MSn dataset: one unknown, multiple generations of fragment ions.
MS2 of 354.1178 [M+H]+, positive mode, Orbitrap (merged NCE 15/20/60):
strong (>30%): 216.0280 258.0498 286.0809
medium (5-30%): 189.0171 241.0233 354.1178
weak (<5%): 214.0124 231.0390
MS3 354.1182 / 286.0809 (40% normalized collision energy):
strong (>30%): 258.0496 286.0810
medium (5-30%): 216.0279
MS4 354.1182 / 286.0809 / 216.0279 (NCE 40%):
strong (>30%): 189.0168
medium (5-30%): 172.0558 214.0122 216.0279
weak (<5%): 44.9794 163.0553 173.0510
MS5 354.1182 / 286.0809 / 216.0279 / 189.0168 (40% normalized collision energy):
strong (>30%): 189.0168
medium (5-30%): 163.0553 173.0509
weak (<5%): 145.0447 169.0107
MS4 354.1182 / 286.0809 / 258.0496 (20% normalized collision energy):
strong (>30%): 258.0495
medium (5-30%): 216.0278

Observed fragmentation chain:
C18H17FN5S+, minus C3H4N2 gives C15H13FN3S+, minus C2H4 gives C13H9FN3S+
1. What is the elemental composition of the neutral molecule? C18H16FN5S
2. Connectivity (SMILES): Fc1ccc(-c2csc3ncnc(NCCCn4ccnc4)c23)cc1
